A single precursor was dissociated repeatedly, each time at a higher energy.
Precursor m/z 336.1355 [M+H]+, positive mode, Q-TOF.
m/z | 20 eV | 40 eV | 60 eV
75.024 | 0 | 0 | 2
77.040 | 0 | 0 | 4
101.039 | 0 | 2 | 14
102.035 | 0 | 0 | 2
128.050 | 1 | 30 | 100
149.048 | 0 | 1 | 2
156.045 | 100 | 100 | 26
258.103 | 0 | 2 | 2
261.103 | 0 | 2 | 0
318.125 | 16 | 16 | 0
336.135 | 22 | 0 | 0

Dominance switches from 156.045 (C10H6NO+) to 128.050 (C9H6N+) across the collision energy range.
- What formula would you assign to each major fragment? 318.125 C19H16N3O2+; 156.045 C10H6NO+; 128.050 C9H6N+
- Write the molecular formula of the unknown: C19H17N3O3
- Putative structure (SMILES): COC(=O)N(C)c1ccc(NC(=O)c2cccc3cccnc23)cc1
